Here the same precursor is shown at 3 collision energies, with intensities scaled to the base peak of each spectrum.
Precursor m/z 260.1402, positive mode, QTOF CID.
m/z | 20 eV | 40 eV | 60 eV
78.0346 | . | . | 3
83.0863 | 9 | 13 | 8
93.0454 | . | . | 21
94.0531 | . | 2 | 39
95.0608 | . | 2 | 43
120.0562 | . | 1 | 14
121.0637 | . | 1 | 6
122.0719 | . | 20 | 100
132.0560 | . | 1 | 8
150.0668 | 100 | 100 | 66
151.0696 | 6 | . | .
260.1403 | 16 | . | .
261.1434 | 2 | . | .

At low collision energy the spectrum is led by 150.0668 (C7H8N3O+); at high energy, 122.0719 (C6H8N3+) takes over.
{"adduct": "[M+H]+", "fragments": "150.0668 C7H8N3O+, 122.0719 C6H8N3+, 120.0562 C6H6N3+, 95.0608 C5H7N2+, 94.0531 C5H6N2+, 93.0454 C5H5N2+, 83.0863 C6H11+", "formula": "C14H17N3O2", "smiles": "O=C1CN(C(=O)C2CCCCC2)c2ccncc2N1"}
